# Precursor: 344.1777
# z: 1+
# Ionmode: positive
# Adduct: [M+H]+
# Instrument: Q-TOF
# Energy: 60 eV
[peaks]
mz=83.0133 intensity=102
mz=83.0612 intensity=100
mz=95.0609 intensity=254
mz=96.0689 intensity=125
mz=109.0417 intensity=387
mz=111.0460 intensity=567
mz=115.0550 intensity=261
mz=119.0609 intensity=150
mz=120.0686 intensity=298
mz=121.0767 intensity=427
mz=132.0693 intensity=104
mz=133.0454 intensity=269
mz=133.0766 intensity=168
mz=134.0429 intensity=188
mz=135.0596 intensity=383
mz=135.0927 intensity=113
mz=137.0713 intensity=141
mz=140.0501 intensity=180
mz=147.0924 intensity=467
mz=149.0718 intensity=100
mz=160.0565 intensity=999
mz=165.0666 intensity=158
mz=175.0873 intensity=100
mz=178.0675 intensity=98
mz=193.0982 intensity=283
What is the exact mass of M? 343.1696. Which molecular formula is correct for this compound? C19H22FN3O2. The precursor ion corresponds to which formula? C19H23FN3O2+. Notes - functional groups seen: amide; benzene ring; imidazole; aryl fluoride. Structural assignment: Cn1ccnc1C1OCCCC1C(=O)N1CCc2cc(F)ccc2C1. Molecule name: 6-fluoro-2-[(2R,3R)-2-(1-methyl-1H-imidazol-2-yl)oxane-3-carbonyl]-1,2,3,4-tetrahydroisoquinoline.
